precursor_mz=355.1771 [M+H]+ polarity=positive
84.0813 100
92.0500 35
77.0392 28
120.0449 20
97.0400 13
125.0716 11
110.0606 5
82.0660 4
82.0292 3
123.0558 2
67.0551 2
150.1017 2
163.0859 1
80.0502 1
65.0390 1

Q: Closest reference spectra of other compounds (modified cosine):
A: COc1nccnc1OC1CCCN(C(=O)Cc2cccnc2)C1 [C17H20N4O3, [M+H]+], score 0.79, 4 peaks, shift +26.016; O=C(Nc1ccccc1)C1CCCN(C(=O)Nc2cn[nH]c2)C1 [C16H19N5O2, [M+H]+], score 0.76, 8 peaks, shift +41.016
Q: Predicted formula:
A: C19H22N4O3
Q: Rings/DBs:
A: 11
Q: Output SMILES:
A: C1(c2nnc(C3CCC3)o2)CCCCN1C(=O)C(=O)Nc1ccccc1
Q: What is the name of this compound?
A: 2-[2-(5-cyclobutyl-1,3,4-oxadiazol-2-yl)piperidin-1-yl]-2-oxo-N-phenylacetamide
Q: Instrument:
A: Bruker timsTOF Pro 2
Q: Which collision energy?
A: 60 eV
Q: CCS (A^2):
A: 266.3
